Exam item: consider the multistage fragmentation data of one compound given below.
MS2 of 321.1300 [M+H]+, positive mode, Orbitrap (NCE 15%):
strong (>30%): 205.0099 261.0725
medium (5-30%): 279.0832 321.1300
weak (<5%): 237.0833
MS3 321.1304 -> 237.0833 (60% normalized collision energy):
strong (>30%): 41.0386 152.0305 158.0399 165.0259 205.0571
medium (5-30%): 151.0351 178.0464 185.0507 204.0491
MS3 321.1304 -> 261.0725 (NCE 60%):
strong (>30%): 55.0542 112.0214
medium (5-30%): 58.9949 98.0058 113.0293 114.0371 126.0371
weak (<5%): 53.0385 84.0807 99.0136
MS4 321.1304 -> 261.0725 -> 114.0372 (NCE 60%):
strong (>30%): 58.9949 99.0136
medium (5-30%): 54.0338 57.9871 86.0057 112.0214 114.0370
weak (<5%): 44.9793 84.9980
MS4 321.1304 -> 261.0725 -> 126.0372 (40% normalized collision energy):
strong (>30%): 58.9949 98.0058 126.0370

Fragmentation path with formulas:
C13H25N2O3S2+ -(C3H8O)-> C10H17N2O2S2+ -(C5H9NO2S)-> C5H8NS+
C13H25N2O3S2+ -(C3H8O)-> C10H17N2O2S2+ -(C4H9NO2S)-> C6H8NS+
Which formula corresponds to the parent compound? C13H24N2O3S2. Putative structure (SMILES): CC(C)OC(C)(C)CS(=O)(=O)NCC(C)c1nccs1.
